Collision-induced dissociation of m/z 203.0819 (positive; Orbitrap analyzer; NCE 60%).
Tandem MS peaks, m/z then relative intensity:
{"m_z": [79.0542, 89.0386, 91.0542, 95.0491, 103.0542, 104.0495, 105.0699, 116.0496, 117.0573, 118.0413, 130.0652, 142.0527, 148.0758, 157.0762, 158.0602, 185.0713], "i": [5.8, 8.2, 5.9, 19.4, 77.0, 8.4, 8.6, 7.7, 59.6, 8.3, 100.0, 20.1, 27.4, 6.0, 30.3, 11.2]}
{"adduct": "[M+H]+", "neutral_mass": "202.0742", "precursor_ion": "C11H11N2O2+", "fragments": "185.0713 C11H9N2O+, 157.0762 C10H9N2+, 142.0527 C9H6N2+, 118.0413 C8H6O+, 103.0542 C8H7+, 95.0491 C6H7O+, 91.0542 C7H7+, 89.0386 C7H5+", "neutral_losses": "H2O (water) to 185.0713, CH2O2 (formic acid (or H2O + CO)) to 157.0762", "formula": "C11H10N2O2", "rdbe": "8", "groups": "carboxylic acid, benzene ring, imidazole", "smiles": "Cc1ccc(-n2ccnc2)c(C(=O)O)c1", "name": "2-(1H-imidazol-1-yl)-5-methylbenzoic acid"}
